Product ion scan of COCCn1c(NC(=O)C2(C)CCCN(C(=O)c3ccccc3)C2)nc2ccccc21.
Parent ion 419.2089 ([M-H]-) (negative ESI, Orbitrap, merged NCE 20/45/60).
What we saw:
mz 44.9977 intens 46.5
mz 121.0291 intens 15.4
mz 132.0564 intens 13.9
mz 146.0606 intens 52.7
mz 158.0717 intens 14.6
mz 216.1027 intens 12.2
mz 387.1826 intens 54.6
mz 419.2091 intens 100.0
